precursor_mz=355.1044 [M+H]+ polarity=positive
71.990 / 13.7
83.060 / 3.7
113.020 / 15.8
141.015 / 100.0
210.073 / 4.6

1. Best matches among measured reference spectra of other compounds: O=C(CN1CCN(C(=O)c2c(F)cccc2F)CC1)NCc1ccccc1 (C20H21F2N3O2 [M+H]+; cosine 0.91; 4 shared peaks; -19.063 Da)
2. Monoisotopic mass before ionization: 354.0962
3. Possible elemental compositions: C9H22Cl2F2N6S (-0.2 ppm), C12H23ClF3O4P (-0.9 ppm), C13H19FO10 (+2.5 ppm), C15H16F2N4O2S (+2.6 ppm), C22H17ClF2 (-4.4 ppm); 113 CHNOPSFCl formulas within 10 ppm
4. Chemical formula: C15H16F2N4O2S
5. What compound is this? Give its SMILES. COCc1nsc(N2CCN(C(=O)c3c(F)cccc3F)CC2)n1
6. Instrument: Bruker timsTOF Pro 2
7. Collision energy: 60 eV
8. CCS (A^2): 180.4
